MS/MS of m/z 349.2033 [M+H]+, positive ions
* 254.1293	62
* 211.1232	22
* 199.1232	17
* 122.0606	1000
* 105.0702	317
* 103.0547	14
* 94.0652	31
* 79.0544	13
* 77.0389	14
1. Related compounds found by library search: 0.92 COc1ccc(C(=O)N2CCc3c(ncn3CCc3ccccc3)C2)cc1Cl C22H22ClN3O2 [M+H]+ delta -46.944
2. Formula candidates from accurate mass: C21H24N4O (+2.9 ppm), C11H22F2N10O (+4.1 ppm), C13H28N6O3S (+4.8 ppm), C14H21FN10 (+7.3 ppm); 32 CHNOPSFCl formulas within 10 ppm
3. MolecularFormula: C21H24N4O
4. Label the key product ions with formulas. 254.1293 C15H16N3O+; 122.0606 C7H8NO+; 105.0702 C8H9+; 94.0652 C6H8N+
5. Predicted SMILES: Cc1ccc(C(=O)N2CCc3c(ncn3CCc3ccccc3)C2)n1C
6. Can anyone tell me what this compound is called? 1,2-dimethyl-5-[1-(2-phenylethyl)-1H,4H,5H,6H,7H-imidazo[4,5-c]pyridine-5-carbonyl]-1H-pyrrole
7. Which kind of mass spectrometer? Bruker timsTOF Pro 2
8. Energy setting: 40 eV
9. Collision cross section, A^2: 187.1
